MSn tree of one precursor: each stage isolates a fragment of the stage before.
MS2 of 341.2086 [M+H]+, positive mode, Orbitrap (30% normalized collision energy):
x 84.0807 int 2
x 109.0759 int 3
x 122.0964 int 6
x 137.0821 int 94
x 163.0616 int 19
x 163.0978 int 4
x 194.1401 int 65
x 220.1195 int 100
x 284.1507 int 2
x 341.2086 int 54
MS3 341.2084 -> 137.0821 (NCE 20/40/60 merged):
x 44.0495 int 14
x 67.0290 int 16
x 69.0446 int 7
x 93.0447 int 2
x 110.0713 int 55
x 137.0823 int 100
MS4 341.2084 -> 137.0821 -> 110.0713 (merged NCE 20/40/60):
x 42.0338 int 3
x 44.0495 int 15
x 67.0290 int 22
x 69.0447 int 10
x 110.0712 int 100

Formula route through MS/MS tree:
C18H25N6O+ -(C12H16N2O)-> C6H9N4+ -(CHN)-> C5H8N3+
{"formula": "C18H24N6O", "smiles": "CCc1ccccc1NC(=O)Nc1cc(N2CCN(C)CC2)ncn1"}
